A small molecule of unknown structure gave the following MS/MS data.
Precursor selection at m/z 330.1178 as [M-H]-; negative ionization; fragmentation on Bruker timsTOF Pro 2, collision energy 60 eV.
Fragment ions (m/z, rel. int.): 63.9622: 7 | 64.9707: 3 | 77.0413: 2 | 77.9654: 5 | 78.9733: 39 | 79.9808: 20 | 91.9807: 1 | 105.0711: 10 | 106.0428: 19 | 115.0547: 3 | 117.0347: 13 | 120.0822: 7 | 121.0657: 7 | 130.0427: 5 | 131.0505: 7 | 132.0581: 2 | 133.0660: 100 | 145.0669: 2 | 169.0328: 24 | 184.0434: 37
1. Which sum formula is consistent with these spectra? C18H21NO3S
2. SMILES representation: CCc1ccccc1S(=O)(=O)NCC1CCOc2ccccc21
